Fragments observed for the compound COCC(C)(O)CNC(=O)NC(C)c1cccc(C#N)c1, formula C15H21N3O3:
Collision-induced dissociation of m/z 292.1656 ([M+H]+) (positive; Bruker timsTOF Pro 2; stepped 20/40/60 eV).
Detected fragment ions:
w [up to 5%]: 113.072 [C5H9N2O+]; 77.039 [C6H5+]
m [5 to 30%]: 274.156 [C15H20N3O2+]; 242.130 [C14H16N3O+]; 145.098 [C6H13N2O2+]; 130.066 [C9H8N+]; 103.055 [C8H7+]; 73.066 [C4H9O+]
s [over 30%]: 120.103 [C5H14NO2+]; 102.092 [C5H12NO+]; 85.066 [C5H9O+]; 70.066 [C4H8N+]
CCS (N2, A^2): 169.5
